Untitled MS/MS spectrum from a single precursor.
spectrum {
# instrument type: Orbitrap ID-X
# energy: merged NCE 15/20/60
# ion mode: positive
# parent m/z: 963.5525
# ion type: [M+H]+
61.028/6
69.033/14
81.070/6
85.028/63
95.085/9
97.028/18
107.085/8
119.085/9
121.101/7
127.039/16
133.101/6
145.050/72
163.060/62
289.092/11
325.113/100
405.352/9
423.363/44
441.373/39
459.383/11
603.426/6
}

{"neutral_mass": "962.5450", "precursor_ion": "C48H83O19+", "fragments": "441.373 C30H49O2+, 423.363 C30H47O+, 163.060 C6H11O5+, 145.050 C6H9O4+, 85.028 C4H5O2+", "formula": "C48H82O19", "name": "Mogroside III A1", "smiles": "OC1C(O)C(CO)OC(OCC2OC(OC(CCC(C)C3CCC4(C)C5CC=C6C(CCC(O)C6(C)C)C5(C)C(O)CC34C)C(C)(C)O)C(OC3OC(CO)C(O)C(O)C3O)C(O)C2O)C1O"}
